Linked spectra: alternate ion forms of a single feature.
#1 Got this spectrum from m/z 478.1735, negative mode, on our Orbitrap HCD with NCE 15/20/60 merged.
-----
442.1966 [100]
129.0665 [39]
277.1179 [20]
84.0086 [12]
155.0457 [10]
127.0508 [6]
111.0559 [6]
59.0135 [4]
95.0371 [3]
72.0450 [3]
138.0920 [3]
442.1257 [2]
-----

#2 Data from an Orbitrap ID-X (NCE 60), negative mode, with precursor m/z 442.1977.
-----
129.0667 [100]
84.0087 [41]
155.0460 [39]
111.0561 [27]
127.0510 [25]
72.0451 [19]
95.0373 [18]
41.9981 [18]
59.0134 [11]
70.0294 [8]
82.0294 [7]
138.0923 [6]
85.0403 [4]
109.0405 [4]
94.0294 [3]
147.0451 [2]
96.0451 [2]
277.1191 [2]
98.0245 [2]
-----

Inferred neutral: 443.2041 from 478.1735 as [M+Cl]-, 443.2050 from 442.1977 as [M-H]-
Question: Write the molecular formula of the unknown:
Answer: C23H29N3O6
Question: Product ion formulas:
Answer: from the [M+Cl]- precursor, 442.1966 C23H28N3O6-, 277.1179 C14H17N2O4-, 155.0457 C6H7N2O3-, 129.0665 C5H9N2O2-, 84.0086 C3H2NO2-
Question: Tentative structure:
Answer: Cc1cc(C(C(=O)N2CC(O)CC2C(=O)NC(CC(=O)O)c2ccccc2)C(C)C)on1
Question: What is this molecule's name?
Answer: VHL Ligand 8
